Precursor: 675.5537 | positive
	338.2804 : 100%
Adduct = [2M+H]+
Formula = C19H35N3O2
Precursor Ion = C38H71N6O4+
Instrument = Bruker timsTOF Pro 2
Collision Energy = 20 eV
Ccs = 280.1
